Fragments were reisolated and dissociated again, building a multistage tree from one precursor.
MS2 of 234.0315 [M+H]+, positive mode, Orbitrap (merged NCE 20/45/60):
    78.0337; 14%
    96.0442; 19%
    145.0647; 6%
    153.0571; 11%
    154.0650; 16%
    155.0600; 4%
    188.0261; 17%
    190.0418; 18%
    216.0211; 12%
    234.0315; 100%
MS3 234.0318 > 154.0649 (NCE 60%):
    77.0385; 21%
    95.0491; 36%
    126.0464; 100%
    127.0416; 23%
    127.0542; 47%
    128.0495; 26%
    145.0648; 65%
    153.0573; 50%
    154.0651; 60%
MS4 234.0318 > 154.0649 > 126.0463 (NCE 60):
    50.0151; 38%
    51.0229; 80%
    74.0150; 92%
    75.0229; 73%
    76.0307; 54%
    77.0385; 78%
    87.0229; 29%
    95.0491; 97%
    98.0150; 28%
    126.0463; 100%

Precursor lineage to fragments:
C12H9ClNO2+ -(CHClO2)-> C11H8N+ -(CH2N)-> C10H6+
Q: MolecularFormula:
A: C12H8ClNO2
Q: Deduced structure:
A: O=C(O)c1cc(-c2ccccn2)ccc1Cl
